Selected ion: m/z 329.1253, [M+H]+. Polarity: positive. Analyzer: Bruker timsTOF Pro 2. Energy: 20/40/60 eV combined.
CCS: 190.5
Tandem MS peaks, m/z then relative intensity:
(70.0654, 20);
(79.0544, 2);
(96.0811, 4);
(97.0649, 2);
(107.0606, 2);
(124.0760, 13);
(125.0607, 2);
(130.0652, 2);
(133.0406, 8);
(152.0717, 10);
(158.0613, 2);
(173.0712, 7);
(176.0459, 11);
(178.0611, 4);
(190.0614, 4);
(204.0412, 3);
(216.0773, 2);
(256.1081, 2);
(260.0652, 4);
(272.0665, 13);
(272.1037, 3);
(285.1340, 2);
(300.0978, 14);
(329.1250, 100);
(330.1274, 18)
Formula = C16H16N4O4
Smiles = O=C(Nc1ccc(-c2noc(=O)[nH]2)cc1)C1CC(=O)N(C2CC2)C1
